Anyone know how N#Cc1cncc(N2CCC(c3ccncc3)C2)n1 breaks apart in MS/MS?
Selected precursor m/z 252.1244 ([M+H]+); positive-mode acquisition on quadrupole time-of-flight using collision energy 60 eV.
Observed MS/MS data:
+++ 30-100%: m/z 118.0662 [C8H8N+]; 93.0594 [C6H7N+]; 120.0819 [C8H10N+]
++ 5-30%: m/z 106.0661 [C7H8N+]; 91.0554 [C7H7+]; 104.0510 [C7H6N+]; 92.0510 [C6H6N+]; 77.0396 [C6H5+]; 80.0508 [C5H6N+]; 117.0583 [C8H7N+]; 79.0426 [C5H5N+]; 103.0549 [C8H7+]
CCS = 160.2
